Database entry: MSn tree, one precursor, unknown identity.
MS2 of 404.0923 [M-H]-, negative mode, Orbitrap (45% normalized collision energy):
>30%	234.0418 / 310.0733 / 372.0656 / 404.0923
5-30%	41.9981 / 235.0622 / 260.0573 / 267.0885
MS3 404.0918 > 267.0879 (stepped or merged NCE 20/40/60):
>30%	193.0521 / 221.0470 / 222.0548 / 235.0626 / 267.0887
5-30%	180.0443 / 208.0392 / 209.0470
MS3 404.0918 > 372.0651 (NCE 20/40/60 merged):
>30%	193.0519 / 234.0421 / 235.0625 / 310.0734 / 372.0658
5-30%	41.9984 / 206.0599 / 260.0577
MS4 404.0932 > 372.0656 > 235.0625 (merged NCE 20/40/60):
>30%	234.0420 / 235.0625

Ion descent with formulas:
C21H15ClN5O2- -(C7H4ClN)-> C14H11N4O2-
C21H15ClN5O2- -(CH4O)-> C20H11ClN5O- -(C7H4ClN)-> C13H7N4O-
{"formula": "C21H16ClN5O2", "smiles": "COCCn1c(NC(=O)c2ccccc2Cl)c(C#N)c2nc3ccccc3nc21"}
